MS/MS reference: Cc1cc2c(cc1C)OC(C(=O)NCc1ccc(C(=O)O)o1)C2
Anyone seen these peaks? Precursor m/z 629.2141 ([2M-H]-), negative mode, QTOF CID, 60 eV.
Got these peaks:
96.046 | 0.061 = C5H6NO-; 132.059 | 0.037 = C9H8O-; 147.082 | 1.000 = C10H11O-; 161.085 | 0.059 = C10H11NO-; 174.058 | 0.048 = C10H8NO2-; 175.077 | 0.036 = C11H11O2-; 190.084 | 0.028; 190.088 | 0.079 = C11H12NO2-; 191.091 | 0.048; 252.105 | 0.038 = C16H14NO2-; 270.113 | 0.506 = C16H16NO3-
Collision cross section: 240.1
